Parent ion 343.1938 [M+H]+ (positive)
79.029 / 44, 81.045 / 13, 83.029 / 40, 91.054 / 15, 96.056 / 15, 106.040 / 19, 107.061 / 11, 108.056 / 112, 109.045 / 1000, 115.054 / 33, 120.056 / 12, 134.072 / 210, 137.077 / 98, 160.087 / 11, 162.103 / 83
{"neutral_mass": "342.1856", "formula": "C19H23FN4O", "smiles": "CC(C)(C(=O)NC1CCCN(c2ncccn2)C1)c1ccccc1F", "instrument": "Bruker timsTOF Pro 2", "collision_energy": "60 eV", "ccs": "172.9"}
